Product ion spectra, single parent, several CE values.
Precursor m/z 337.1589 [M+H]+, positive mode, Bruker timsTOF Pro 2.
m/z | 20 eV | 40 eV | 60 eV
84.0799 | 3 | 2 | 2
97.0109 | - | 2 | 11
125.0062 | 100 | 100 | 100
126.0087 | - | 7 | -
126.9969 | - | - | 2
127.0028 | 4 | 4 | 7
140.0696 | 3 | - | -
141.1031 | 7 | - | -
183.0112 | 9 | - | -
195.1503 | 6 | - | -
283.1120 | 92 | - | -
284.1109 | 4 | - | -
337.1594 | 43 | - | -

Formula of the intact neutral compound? C17H24N2O3S. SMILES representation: Cc1ccc(C(=O)NC2CCN(C(=O)COCC3CC3)CC2)s1. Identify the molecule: N-{1-[2-(cyclopropylmethoxy)acetyl]piperidin-4-yl}-5-methylthiophene-2-carboxamide.
